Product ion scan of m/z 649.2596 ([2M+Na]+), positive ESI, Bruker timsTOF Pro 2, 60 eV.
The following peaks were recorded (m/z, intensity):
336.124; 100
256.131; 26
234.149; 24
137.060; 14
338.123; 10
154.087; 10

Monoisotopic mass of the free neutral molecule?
313.1348
What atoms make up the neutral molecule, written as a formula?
C15H23NO4S
Which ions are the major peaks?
336.124 C15H23NNaO4S+; 256.131 C14H19NNaO2+; 234.149 C14H20NO2+; 154.087 C8H12NO2+; 137.060 C8H9O2+
Please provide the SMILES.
o1c(C(=O)NC2CCCCC2S(C)(=O)=O)cc(C)c1CC
